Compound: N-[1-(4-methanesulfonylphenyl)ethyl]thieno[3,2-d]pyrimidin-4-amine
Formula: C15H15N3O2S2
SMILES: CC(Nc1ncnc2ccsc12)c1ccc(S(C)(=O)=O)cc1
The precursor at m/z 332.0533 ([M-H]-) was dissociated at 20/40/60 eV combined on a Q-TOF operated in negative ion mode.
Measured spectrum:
    118.0293:9
    155.0169:2 <C7H7O2S->
    238.0444:3 <C13H8N3S->
    254.0397:100
    302.0075:5 <C13H8N3O2S2->
    317.0304:23 <C14H11N3O2S2->
    332.0537:85 <C15H14N3O2S2->
